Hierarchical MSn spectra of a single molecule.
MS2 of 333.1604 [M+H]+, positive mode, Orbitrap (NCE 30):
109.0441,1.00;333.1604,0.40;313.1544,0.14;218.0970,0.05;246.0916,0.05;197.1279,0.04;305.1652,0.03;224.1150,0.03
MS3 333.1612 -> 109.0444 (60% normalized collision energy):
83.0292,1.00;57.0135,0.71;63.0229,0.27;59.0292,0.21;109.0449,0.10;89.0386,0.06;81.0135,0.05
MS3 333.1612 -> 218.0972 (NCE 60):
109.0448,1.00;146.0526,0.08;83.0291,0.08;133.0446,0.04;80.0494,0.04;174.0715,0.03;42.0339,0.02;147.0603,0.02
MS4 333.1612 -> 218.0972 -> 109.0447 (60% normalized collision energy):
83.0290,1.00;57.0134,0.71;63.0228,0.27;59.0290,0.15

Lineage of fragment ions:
C18H22FN2O3+ -(C11H16N2O3)-> C7H6F+
C18H22FN2O3+ -(C5H9NO2)-> C13H13FNO+ -(C6H7NO)-> C7H6F+
formula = C18H21FN2O3
smiles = Cc1cc(=O)c(OCc2ccccc2F)cn1CC(=O)NC(C)C
